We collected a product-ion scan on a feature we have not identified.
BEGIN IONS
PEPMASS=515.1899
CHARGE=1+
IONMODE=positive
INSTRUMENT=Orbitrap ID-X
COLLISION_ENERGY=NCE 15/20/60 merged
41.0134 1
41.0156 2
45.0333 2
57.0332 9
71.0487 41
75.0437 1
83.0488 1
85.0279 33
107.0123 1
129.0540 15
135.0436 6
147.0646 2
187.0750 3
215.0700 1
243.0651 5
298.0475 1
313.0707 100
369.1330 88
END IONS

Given [M+H]+, one obtains M = 515.1899 - 1.0073 = 514.1826 Da.
The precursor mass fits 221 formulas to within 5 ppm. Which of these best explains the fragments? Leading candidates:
C24H22N10O4 +0.1 ppm, 99%
C28H31FO6S +0.2 ppm, 99%
C27H30O10 -2.5 ppm, 99%
Fragment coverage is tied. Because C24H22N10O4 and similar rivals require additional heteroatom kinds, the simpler C27H30O10 is chosen (-2.5 ppm; RDBE 13).
Interpretation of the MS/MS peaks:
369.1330 C21H21O6+, loss of an anhydro-deoxyhexose (C6H10O4)
313.0707 C17H13O6+, loss of C10H18O4
129.0540 C6H9O3+, loss of C21H22O7
85.0279 C4H5O2+, loss of C23H26O8
71.0487 C4H7O+, loss of C23H24O9
Putative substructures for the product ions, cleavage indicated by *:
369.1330 *Oc1c(-c2ccc(OC)cc2)oc2c(CC=C(C)C)c(O)cc(O)c2c1=O
313.0707 *Cc1c(O)cc(O)c2c(=O)c(O*)c(-c3ccc(OC)cc3)oc12
85.0279 *C(C)C(O)C(*)O
Compound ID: Baohuoside I; molecular formula C27H30O10; SMILES COc1ccc(-c2oc3c(CC=C(C)C)c(O)cc(O)c3c(=O)c2OC2OC(C)C(O)C(O)C2O)cc1
NP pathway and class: Shikimates and Phenylpropanoids; Flavonoids
Genus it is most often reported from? Epimedium
